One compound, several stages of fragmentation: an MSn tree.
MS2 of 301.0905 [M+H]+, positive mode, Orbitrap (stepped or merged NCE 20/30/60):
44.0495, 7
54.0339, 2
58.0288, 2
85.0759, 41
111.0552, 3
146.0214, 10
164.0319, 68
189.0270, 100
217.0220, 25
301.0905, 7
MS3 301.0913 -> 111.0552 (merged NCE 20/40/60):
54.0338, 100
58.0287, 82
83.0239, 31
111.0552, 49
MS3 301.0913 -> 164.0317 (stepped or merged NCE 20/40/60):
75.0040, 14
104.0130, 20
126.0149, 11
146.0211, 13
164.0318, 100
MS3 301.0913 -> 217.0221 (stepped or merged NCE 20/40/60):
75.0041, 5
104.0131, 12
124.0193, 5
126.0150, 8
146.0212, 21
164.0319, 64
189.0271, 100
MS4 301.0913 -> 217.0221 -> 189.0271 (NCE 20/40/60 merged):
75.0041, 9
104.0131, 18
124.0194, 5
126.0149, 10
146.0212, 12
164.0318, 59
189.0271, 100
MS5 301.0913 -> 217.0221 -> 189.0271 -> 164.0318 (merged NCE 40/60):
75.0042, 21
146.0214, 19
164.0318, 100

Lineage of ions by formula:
C12H12F3N4O2+ -(C7H5F3N2O)-> C5H7N2O+
C12H12F3N4O2+ -(C4H8N2)-> C8H4F3N2O2+ -(CO)-> C7H4F3N2O+
1. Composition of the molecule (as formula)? C12H11F3N4O2
2. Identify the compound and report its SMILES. CN(CCC#N)C(=O)C(=O)Nc1cc(C(F)(F)F)ccn1
